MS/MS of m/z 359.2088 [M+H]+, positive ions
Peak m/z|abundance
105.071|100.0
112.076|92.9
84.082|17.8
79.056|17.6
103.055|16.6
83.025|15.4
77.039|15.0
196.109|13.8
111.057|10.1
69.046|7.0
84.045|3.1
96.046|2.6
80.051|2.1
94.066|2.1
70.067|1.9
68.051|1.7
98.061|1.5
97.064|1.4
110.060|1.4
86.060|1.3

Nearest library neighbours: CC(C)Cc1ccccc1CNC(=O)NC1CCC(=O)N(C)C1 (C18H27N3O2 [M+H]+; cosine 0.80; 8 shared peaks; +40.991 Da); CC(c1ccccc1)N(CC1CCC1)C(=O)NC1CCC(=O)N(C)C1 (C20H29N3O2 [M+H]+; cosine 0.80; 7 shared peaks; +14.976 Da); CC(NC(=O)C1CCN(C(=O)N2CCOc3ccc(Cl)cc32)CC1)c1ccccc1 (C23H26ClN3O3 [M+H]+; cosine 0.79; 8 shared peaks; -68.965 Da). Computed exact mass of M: 358.2005. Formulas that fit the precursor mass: C14H29F3N4OS (+0.3 ppm), C16H27FN4O4 (-0.3 ppm), C19H26N4O3 (+2.9 ppm), C17H28F2N4S (+3.5 ppm); 44 CHNOPSFCl formulas within 10 ppm. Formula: C19H26N4O3. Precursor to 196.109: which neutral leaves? C10H13NO. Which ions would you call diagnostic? 77.039 = phenyl. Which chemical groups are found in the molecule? amide, tertiary amine, benzene ring, morpholine. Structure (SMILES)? Cc1noc(C2CN(CC(=O)N(C)Cc3ccccc3C)CC(C)O2)n1. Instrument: Bruker timsTOF Pro 2. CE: 60 eV. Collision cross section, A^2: 193.2.
